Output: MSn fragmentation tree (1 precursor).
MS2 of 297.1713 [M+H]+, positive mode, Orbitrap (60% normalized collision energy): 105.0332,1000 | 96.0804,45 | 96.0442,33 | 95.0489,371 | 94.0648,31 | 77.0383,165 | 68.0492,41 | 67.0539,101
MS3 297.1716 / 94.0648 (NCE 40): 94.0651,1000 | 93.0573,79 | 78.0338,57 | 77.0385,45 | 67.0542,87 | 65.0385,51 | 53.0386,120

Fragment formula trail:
C17H21N4O+, minus C11H13N3O gives C6H8N+
Which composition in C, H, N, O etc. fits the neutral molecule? C17H20N4O. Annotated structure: O=C(c1ccccc1)N1CCC(Cn2cc(C3CC3)nn2)C1.
